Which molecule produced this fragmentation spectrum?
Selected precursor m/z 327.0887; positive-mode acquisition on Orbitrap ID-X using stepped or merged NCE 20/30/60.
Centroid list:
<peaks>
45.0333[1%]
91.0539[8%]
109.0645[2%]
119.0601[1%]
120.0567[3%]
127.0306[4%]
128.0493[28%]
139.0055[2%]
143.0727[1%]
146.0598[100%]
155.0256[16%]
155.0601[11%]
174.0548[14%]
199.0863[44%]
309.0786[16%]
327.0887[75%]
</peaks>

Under [M+H]+, neutral M equals 327.0887 - 1.0073 = 326.0814 Da.
Of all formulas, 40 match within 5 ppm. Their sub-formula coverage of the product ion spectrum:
C8H13ClF2N8O2 -1.2 ppm, 100%
C17H15N2O3P -1.9 ppm, 100%
C11H12ClFN8O +2.3 ppm, 93%
C18H15ClN2O2 -2.4 ppm, 100%
In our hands C18H15ClN2O2 and C17H15N2O3P covered the product ions equally; we went with C18H15ClN2O2 (-2.4 ppm, RDBE 12).
Fragment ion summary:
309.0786 C18H14ClN2O+, loss of water (H2O)
199.0863 C12H11N2O+, loss of C6H5ClO
155.0256 C8H8ClO+, loss of C10H8N2O
146.0598 C9H8NO+, loss of C9H8ClNO
128.0493 C9H6N+, loss of C9H10ClNO2
Cleavage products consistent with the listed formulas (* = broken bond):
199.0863 *CCNC(=O)c1ccc2ccccc2n1
155.0256 *CCOc1ccc(Cl)cc1
128.0493 *c1ccc2ccccc2n1
Name: N-[2-(4-chlorophenoxy)ethyl]-2-quinolinecarboxamide; Formula: C18H15ClN2O2; SMILES: O=C(NCCOc1ccc(Cl)cc1)c1ccc2ccccc2n1
